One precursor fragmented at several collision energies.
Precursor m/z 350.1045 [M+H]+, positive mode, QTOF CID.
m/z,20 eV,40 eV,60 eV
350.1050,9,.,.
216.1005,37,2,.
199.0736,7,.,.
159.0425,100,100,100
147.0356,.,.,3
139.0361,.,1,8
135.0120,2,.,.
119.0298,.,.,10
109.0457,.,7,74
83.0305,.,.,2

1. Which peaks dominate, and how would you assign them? 216.1005 C11H13F3N+, 159.0425 C8H6F3+
2. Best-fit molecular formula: C15H18F3NO3S
3. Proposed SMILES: CC(C(=O)N(Cc1ccc(C(F)(F)F)cc1)C1CC1)S(C)(=O)=O
4. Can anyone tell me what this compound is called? N-cyclopropyl-2-methanesulfonyl-N-{[4-(trifluoromethyl)phenyl]methyl}propanamide
